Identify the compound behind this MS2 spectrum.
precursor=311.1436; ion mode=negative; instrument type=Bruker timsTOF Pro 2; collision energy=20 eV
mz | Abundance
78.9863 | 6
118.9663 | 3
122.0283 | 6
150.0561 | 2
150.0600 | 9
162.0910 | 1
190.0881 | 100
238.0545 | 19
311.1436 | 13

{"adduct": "[M-H]-", "formula": "C15H24N2O3S", "name": "2-(diethylsulfamoyl)-N-[1-(4-methylphenyl)ethyl]acetamide", "smiles": "CCN(CC)S(=O)(=O)CC(=O)NC(C)c1ccc(C)cc1"}
